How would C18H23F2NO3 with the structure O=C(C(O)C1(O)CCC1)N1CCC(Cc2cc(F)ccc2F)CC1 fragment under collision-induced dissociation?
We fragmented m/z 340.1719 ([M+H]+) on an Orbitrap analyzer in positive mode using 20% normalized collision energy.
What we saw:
55.0542 5
83.0491 5
111.0440 6
127.0357 5
153.0510 4
210.1089 4
212.1245 67
238.1037 100
240.1194 3
276.1557 3
304.1507 30
322.1612 94
340.1714 34
